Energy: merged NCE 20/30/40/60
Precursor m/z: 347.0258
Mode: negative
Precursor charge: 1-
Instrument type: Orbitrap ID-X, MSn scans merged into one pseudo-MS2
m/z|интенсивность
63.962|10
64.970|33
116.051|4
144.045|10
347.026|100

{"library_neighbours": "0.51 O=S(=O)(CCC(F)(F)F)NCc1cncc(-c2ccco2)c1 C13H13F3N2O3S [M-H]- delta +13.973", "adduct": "[M-H]-", "formula": "C16H13ClN2O3S", "smiles": "O=S(=O)(NCc1cncc(-c2ccco2)c1)c1ccccc1Cl"}
